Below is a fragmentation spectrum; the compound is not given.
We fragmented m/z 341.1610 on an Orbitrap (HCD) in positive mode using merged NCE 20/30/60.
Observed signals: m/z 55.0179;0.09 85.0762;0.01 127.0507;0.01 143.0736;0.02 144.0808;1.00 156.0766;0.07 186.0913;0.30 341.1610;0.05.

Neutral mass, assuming [M+H]+: 341.1610 - 1.0073 = 340.1537 Da.
For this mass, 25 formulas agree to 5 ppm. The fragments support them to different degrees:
C9H22FN8O3P +0.2 ppm, 100%
C18H20N4O3 +0.5 ppm, 100%
C15H21FN4O4 -2.8 ppm, 100%
C13H21ClN8O +3.1 ppm, 99%
C12H21N8O2P +3.6 ppm, 100%
Rather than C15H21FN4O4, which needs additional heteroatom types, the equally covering C18H20N4O3 is selected (+0.5 ppm, RDBE 11).
Taking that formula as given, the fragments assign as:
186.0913 C12H12NO+, loss of C6H9N3O2
156.0766 C6H10N3O2+, loss of C12H11NO
144.0808 C10H10N+, loss of C8H11N3O3
55.0179 C3H3O+, loss of C15H18N4O2
Structure: [nH]1cc(CCC(=O)N2CCN3C(=O)NC(=O)C3C2)c2cc(C)ccc12 (C18H20N4O3).
